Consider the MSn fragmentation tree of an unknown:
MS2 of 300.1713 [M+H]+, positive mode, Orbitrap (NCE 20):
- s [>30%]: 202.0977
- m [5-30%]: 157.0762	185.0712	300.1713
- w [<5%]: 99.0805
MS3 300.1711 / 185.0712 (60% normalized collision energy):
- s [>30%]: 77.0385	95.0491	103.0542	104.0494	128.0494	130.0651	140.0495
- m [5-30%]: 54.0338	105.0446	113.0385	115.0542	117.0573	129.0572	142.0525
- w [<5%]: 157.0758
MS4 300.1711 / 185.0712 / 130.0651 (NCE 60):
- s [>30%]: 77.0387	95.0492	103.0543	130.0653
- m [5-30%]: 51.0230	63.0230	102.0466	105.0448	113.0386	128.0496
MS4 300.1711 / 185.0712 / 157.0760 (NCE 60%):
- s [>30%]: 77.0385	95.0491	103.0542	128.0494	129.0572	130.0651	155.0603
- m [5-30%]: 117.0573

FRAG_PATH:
C17H22N3O2+, minus C6H13NO gives C11H9N2O+, minus C2HNO gives C9H8N+
C17H22N3O2+, minus C6H13NO gives C11H9N2O+, minus CO gives C10H9N2+
Neutral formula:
C17H21N3O2
Inferred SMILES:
CC1(NC(=O)Cc2cnn(-c3ccccc3)c2)CCOCC1
